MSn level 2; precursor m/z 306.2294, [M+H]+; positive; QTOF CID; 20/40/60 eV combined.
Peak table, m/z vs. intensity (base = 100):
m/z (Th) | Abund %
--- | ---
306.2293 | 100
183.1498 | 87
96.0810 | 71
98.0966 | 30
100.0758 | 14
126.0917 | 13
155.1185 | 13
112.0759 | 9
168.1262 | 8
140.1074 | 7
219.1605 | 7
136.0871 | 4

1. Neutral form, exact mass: 305.2216
2. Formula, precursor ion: C16H28N5O+
3. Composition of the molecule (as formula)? C16H27N5O
4. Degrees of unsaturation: 6
5. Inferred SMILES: CC1C(N2CCOCC2)CCN1Cc1nnc2n1CCCC2
